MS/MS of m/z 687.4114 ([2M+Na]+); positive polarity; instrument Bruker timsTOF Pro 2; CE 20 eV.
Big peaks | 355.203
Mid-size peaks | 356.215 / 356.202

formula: C19H28N2O3
precursor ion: C38H56N4NaO6+
